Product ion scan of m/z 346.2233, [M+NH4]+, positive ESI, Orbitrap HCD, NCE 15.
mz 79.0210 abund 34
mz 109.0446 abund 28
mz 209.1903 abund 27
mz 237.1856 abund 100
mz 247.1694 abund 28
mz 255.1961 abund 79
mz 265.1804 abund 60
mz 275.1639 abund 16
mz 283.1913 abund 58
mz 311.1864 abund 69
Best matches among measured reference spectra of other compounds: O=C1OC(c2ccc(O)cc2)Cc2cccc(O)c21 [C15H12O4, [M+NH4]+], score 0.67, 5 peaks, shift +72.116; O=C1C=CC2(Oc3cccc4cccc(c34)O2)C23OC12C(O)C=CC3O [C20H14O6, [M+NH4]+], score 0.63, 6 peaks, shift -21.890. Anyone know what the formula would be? C17H28O6. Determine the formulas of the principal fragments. 311.1864 C17H27O5+, 283.1913 C16H27O4+, 265.1804 C16H25O3+, 255.1961 C15H27O3+, 237.1856 C15H25O2+. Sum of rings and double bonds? 4.
